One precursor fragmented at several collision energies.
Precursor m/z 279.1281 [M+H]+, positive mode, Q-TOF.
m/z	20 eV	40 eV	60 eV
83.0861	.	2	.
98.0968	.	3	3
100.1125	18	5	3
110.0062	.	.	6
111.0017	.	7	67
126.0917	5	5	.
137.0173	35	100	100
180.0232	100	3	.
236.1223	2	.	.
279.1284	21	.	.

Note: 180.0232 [C7H6N3OS+] is the top peak at low CE, replaced by 137.0173 [C6H5N2S+] once the energy is high.
Question: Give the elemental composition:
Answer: C13H18N4OS
Question: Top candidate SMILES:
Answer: O=C(NCc1cn2ccsc2n1)N1CCCCCC1
